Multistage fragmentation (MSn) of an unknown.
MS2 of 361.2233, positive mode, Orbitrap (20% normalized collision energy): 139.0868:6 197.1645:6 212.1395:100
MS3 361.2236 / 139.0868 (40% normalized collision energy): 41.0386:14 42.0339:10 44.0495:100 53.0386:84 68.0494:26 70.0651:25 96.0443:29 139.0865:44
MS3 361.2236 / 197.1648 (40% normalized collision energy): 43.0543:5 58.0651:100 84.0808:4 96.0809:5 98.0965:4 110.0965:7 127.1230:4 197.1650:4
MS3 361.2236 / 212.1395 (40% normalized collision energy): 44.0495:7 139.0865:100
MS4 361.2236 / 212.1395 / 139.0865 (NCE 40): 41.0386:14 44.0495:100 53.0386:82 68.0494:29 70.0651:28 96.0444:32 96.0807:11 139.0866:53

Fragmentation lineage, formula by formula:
C19H29N4O3+, minus C12H18N2O2 gives C7H11N2O+
C19H29N4O3+, minus C9H11NO gives C10H18N3O2+, minus C3H7NO gives C7H11N2O+
Adduct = [M+H]+
Formula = C19H28N4O3
Smiles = COc1cccc2c1CN(C(=O)NC1CCN(CC(=O)N(C)C)CC1)C2
